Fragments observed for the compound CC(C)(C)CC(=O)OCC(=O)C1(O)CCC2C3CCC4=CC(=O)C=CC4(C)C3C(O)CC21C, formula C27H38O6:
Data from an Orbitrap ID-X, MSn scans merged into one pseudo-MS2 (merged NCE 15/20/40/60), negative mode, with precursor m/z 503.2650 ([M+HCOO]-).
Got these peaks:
ABUNDANT, above 30% of base peak | 115.0760 [C6H11O2-]
LESS ABUNDANT, 5-30% | 44.9977 [CHO2-] / 457.2581 [C27H37O6-]
LOW ABUNDANCE, below 5% | 329.1744 [C20H25O4-] / 503.2633 / 295.1329 [C19H19O3-]
